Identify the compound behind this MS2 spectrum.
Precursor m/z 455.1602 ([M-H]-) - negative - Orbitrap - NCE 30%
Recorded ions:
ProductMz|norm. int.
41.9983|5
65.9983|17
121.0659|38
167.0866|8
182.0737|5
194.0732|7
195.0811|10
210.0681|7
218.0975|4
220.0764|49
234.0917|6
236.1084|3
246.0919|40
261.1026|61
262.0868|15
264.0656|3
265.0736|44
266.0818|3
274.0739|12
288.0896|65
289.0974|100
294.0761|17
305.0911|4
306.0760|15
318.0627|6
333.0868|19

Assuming [M-H]-, what neutral mass results? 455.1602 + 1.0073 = 456.1675 Da.
5 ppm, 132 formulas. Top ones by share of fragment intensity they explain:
C21H25N6O4P 0.0 ppm, 100%
C20H21FN8O4 +1.1 ppm, 100%
C27H24N2O5 -2.3 ppm, 100%
Result: C27H24N2O5 (-2.3 ppm, RDBE 17). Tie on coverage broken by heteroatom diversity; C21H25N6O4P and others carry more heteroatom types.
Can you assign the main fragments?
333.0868 C19H13N2O4-, loss of C8H10O
289.0974 C18H13N2O2-, loss of C9H10O3
261.1026 C17H13N2O-, loss of C10H10O4
246.0919 C17H12NO-, loss of C10H11NO4
121.0659 C8H9O-, loss of C19H14N2O4
Rough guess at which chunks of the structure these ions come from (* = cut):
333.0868 *C(=O)Nc1c(C)noc1-c1ccc(-c2ccc(CC(=O)O)cc2)cc1
261.1026 *Cc1ccc(-c2ccc(-c3onc(C)c3N*)cc2)cc1
246.0919 *Cc1ccc(-c2ccc(-c3onc(C)c3*)cc2)cc1
121.0659 *OC(C)c1ccccc1
Taken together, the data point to Cc1noc(-c2ccc(-c3ccc(CC(=O)O)cc3)cc2)c1NC(=O)OC(C)c1ccccc1 (C27H24N2O5).
Classification: Benzenoids > Benzene and substituted derivatives > Biphenyls and derivatives
